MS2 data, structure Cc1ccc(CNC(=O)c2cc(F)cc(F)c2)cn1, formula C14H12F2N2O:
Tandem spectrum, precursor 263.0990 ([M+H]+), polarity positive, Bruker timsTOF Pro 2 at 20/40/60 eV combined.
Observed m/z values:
77.039:10 79.054:6 94.066:6 106.066:35 107.073:17 113.020:22 141.016:22 263.100:100
